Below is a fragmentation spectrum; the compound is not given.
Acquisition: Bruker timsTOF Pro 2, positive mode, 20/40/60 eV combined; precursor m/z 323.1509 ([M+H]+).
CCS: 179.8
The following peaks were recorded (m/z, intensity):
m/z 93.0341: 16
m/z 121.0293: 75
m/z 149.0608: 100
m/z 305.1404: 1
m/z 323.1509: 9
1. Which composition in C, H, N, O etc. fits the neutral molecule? C18H18N4O2
2. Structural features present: amide, benzene ring
3. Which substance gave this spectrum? 4-ethoxy-N-[2-(4-methyl-4H-1,2,4-triazol-3-yl)phenyl]benzamide
4. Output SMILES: CCOc1ccc(C(=O)Nc2ccccc2-c2nncn2C)cc1
